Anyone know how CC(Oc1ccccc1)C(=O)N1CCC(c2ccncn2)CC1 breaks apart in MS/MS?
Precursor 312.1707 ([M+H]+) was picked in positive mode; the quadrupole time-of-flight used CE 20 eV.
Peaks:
120.069 [4] C7H8N2+, 121.066 [29] C8H9O+, 162.103 [26] C9H12N3+, 164.119 [29] C9H14N3+
190.135 [32] C11H16N3+, 218.130 [12] C12H16N3O+, 219.137 [11], 294.160 [3] C18H20N3O+
312.171 [100] C18H22N3O2+
